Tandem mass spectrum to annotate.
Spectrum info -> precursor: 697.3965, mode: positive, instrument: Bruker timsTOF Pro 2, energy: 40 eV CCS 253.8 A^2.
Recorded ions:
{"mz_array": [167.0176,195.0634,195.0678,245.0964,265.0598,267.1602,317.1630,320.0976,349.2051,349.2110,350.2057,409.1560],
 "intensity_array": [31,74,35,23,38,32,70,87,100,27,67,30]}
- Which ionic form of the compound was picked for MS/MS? [2M+H]+
- Molecule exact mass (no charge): 348.1950
- Ion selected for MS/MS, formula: C42H49N8O2+
- Peak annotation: 349.2051 C21H25N4O+
- Propose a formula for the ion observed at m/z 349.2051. C21H25N4O+
- Molecular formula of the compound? C21H24N4O
- RDBE: 12
- Anyone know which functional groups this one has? urea; benzene ring; piperidine; pyrazole
- Report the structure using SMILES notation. Cc1n[nH]cc1CNC(=O)N1CCC(c2cccc3ccccc23)CC1
